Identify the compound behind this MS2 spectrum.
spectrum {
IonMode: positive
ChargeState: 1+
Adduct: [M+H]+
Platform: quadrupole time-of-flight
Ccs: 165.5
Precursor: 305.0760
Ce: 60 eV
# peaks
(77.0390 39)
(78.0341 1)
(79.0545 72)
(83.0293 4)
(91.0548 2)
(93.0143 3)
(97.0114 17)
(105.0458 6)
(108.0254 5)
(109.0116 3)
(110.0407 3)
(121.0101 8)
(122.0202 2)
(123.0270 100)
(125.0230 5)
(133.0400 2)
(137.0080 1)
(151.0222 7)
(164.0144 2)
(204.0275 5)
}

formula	C15H13FN2O2S
smiles	NC(=O)c1cc(NC(=O)c2sccc2C2CC2)ccc1F
name	N-(3-carbamoyl-4-fluorophenyl)-3-cyclopropylthiophene-2-carboxamide
